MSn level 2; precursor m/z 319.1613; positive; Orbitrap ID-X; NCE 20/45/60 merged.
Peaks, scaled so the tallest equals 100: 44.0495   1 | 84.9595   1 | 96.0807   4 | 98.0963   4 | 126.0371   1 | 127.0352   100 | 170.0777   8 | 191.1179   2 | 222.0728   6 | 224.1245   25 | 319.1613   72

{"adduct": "[M+H]+", "precursor_ion": "C18H21F2N2O+", "formula": "C18H20F2N2O", "smiles": "Fc1cccc(F)c1CN1CCCC(COc2ccncc2)C1"}
